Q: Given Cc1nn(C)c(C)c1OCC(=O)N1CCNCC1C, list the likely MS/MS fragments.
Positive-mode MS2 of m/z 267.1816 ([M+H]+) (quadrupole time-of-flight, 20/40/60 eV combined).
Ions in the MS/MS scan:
strong (>30%): 98.0607 [C5H8NO+] 125.0717 [C6H9N2O+] 267.1824 [C13H23N4O2+]
medium (5-30%): 99.0924 [C5H11N2+] 101.1081 [C5H13N2+] 123.0926 [C7H11N2+] 127.0879 [C6H11N2O+] 139.0875 [C7H11N2O+]
